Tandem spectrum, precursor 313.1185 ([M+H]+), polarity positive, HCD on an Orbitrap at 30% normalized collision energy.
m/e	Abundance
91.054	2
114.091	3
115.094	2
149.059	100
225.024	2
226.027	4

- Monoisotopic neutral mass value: 312.1110
- Give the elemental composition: C17H16N2O4
- Main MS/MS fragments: 149.059 C9H9O2+
- SMILES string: COc1c(C)cccc1C(=O)Nc1ccc2c(c1)NC(=O)CO2
